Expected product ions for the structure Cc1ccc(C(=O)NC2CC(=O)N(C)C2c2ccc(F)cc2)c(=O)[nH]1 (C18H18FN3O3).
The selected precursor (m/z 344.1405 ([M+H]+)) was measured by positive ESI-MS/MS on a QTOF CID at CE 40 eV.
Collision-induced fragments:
80.050/0.04[C5H6N+]  108.046/0.07
133.043/0.03[C9H6F+]  135.060/0.15[C9H8F+]
136.040/1.00  149.065/0.03[C9H8FN+]
164.086/0.06[C10H11FN+]  165.091/0.04
178.065/0.02  192.083/0.45[C11H11FNO+]
209.108/0.02[C11H14FN2O+]
CCS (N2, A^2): 265.7
